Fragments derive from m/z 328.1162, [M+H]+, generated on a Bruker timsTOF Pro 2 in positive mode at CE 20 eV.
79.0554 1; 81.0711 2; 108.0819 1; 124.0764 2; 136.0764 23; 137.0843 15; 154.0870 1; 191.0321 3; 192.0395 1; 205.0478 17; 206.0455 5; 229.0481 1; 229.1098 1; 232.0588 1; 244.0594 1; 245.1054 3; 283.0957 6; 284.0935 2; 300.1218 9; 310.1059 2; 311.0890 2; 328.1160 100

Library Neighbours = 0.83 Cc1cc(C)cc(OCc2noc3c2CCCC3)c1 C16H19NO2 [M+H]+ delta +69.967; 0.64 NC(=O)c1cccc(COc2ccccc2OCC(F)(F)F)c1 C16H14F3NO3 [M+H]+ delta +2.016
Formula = C16H16F3NO3
Fragments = 300.1218 C15H17F3NO2+, 205.0478 C9H8F3O2+
Groups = benzene ring, trifluoromethyl
Smiles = FC(F)(F)COc1ccc(OCc2noc3c2CCCC3)cc1
